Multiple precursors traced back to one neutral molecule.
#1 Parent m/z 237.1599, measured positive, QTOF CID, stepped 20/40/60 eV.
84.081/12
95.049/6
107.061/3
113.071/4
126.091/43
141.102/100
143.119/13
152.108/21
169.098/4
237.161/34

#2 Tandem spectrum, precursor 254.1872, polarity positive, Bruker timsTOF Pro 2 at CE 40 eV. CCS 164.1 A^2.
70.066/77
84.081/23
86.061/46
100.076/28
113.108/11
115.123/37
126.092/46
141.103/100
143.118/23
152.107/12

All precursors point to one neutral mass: 253.1792 from 237.1599 as [M+H-NH3]+; 253.1799 from 254.1872 as [M+H]+.
Suggest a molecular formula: C13H23N3O2. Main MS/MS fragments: from the [M+H-NH3]+ precursor, 152.108 C9H14NO+; 143.119 C7H15N2O+; 141.102 C7H13N2O+; 126.091 C7H12NO+; 84.081 C5H10N+. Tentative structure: CN1CCN(C(=O)CC2(N)CCC2)C(C)(C)C1=O.
